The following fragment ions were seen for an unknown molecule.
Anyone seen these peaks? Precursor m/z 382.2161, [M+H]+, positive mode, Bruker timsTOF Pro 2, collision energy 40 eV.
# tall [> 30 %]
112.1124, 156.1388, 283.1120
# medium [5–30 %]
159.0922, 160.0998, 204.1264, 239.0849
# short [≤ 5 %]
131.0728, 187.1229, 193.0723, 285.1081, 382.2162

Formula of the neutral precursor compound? C19H31N3O3S
Propose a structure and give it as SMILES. CC1CCN(CC(O)CN2CCc3c(cccc3NS(C)(=O)=O)C2)CC1
